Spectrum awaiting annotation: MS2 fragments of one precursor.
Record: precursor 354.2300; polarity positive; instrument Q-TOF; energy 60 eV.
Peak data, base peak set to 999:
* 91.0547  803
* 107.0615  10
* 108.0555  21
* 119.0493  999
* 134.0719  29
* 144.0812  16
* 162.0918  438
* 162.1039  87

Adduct [M+H]+ -> M = 354.2300 - 1.0073 = 353.2227 Da
Mass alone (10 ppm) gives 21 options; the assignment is C20H27N5O, error +3.3 ppm, RDBE 10.
Main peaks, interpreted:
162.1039 C9H12N3+, loss of C11H16N2O
162.0918 C10H12NO+, loss of C10H16N4
119.0493 C8H7O+, loss of C12H21N5
91.0547 C7H7+, loss of C13H21N5O; benzyl/tropylium
Compound: 2-[(dimethylamino)methyl]-N-methyl-N-{[1-(pyridazin-3-yl)pyrrolidin-2-yl]methyl}benzamide. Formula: C20H27N5O. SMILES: CN(C)Cc1ccccc1C(=O)N(C)CC1CCCN1c1cccnn1.
Why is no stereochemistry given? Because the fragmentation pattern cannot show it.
